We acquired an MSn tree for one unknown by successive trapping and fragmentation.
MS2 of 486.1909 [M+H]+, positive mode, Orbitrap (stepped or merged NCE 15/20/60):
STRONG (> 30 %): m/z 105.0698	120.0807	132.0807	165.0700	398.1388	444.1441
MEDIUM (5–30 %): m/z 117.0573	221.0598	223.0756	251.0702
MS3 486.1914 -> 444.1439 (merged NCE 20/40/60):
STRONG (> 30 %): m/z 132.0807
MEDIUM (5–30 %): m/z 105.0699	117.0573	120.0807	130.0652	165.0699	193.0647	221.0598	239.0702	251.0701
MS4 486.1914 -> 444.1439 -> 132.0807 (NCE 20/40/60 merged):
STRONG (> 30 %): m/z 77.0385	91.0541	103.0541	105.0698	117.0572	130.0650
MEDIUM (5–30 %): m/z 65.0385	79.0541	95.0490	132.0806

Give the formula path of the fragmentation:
C29H28NO6+ -(C3H6)-> C26H22NO6+ -(C17H12O6)-> C9H10N+
Which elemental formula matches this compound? C29H27NO6. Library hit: EiM07-30168. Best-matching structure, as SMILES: O(C(=O)C(Cc1ccccc1)NC(=O)COc1ccc2c(-c3ccccc3)cc(=O)oc2c1)C(C)C.
